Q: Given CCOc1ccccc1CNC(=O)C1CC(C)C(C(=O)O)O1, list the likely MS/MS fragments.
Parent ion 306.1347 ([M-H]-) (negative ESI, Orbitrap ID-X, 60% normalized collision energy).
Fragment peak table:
172.061:48; 154.050:596; 128.071:999; 122.061:52; 120.045:99; 118.029:26; 112.003:23; 110.061:22;
98.061:910; 93.034:126; 83.050:25; 72.993:32; 72.009:79; 70.029:97; 57.034:157; 41.998:516
